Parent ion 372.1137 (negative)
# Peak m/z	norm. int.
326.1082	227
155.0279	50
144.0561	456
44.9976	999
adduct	[M+HCOO]-
candidate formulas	C16H23ClNO2P (0.0 ppm), C16H17N5OS (+0.4 ppm), C12H20ClF2N3O3 (-1.9 ppm), C13H15F2N5O3 (+3.7 ppm), C10H20Cl2FN7 (+4.2 ppm); 23 CHNOPSFCl formulas within 5 ppm
formula	C16H17N5OS
smiles	O=C(NCCn1cc(-c2ccncc2)cn1)NCc1cccs1
instrument	Orbitrap ID-X
collision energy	NCE 20%
